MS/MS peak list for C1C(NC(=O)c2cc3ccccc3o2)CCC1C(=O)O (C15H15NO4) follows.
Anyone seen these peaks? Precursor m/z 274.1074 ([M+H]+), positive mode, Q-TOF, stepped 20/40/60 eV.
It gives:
89.039,31 [C7H5+] 91.054,3 [C7H7+] 145.029,100 [C9H5O2+] 162.055,4 [C9H8NO2+] 228.102,3 [C14H14NO2+] 256.097,9 [C15H14NO3+] 274.108,3 [C15H16NO4+]
Ion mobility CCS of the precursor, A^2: 161.4
